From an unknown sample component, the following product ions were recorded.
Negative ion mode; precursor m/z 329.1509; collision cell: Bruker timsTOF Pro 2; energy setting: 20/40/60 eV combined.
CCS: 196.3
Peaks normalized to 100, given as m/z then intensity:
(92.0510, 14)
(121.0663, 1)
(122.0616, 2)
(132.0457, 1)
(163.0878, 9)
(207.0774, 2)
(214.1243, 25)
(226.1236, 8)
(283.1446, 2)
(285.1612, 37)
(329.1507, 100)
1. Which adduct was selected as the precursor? [M-H]-
2. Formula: C18H22N2O4
3. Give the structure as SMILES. CC(NC(=O)c1ccc(NC(=O)CC2=CCCCC2)cc1)C(=O)O
